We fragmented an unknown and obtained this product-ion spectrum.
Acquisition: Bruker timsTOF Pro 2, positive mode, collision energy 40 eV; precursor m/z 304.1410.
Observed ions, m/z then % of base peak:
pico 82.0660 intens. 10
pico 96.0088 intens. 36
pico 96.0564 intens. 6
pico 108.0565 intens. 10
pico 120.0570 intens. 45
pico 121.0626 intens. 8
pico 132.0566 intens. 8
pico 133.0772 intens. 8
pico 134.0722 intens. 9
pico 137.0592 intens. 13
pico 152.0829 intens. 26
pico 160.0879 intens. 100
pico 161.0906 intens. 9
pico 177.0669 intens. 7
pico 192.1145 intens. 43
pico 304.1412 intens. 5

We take [M+H]+, so the intact neutral weighs 304.1410 - 1.0073 = 303.1337 Da.
10 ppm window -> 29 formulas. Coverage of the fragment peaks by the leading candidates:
C11H18FN5O4 -1.8 ppm, 98%
C14H17N5O3 +1.9 ppm, 100%
C14H17F4N3 -7.0 ppm, 87%
C12H16F3N5O +10.0 ppm, 100%
Result: C14H17N5O3 (+1.9 ppm, RDBE 9). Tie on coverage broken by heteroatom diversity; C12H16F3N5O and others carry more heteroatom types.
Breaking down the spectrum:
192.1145 C10H14N3O+, loss of C4H4N2O2
160.0879 C9H10N3+, loss of C5H8N2O3
152.0829 C7H10N3O+, loss of C7H8N2O2
134.0722 C7H8N3+, loss of C7H10N2O3
133.0772 C8H9N2+, loss of C6H9N3O3
120.0570 C6H6N3+, loss of C8H12N2O3
108.0565 C5H6N3+, loss of C9H12N2O3
96.0088 C4H2NO2+, loss of C10H16N4O
82.0660 C5H8N+, loss of C9H10N4O3
Taken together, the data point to COC1CC(CNC(=O)c2cocn2)N(c2ccncn2)C1 (C14H17N5O3).
Configuration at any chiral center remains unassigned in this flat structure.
